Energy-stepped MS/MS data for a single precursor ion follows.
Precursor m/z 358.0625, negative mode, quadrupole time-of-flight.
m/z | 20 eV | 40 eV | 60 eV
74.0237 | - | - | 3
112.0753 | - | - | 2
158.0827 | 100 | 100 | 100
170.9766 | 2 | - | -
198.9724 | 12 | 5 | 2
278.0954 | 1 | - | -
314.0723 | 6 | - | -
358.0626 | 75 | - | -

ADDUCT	[M-H]-
FRAGMENTS	198.9724 C9H5Cl2O-, 158.0827 C7H12NO3-
FORMULA	C16H19Cl2NO4
SMILES	O=C(O)CN(C(=O)CCc1cccc(Cl)c1Cl)C1CCOCC1
